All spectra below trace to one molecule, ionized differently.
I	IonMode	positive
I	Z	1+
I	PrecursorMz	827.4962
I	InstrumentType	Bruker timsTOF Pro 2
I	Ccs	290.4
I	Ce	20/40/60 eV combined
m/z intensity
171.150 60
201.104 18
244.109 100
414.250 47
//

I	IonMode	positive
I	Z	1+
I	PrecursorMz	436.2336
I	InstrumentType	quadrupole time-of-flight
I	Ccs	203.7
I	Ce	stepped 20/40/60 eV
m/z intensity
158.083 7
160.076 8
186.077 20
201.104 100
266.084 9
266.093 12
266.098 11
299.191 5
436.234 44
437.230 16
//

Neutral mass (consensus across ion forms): 413.2445 from 827.4962 as [2M+H]+, 413.2444 from 436.2336 as [M+Na]+
Predicted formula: C22H31N5O3. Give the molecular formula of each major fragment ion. from the [2M+H]+ precursor, 414.250 C22H32N5O3+, 244.109 C13H14N3O2+, 201.104 C12H13N2O+, 171.150 C9H19N2O+. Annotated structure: C(C1CCCO1)N1CCN(C(=O)NC(c2cccc(OC)c2)c2nccn2C)CC1. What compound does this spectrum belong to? N-[(3-methoxyphenyl)(1-methyl-1H-imidazol-2-yl)methyl]-4-[(oxolan-2-yl)methyl]piperazine-1-carboxamide.
